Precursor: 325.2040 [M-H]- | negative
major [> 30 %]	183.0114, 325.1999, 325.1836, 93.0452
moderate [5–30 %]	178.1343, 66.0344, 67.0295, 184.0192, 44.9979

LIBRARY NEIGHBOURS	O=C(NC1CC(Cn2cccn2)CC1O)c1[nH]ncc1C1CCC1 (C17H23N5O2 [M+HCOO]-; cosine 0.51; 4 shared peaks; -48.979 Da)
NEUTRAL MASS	326.2107
FORMULA	C19H26N4O
FRAGMENTS	178.1343 C10H16N3-, 93.0452 C5H5N2-, 67.0295 C3H3N2-, 66.0344 C4H4N-
SMILES	c1(NC(=O)c2cnn(CCN3CCCCC3)c2)c(C)cccc1C
INSTRUMENT	Orbitrap ID-X
COLLISION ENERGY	merged NCE 20/45/60
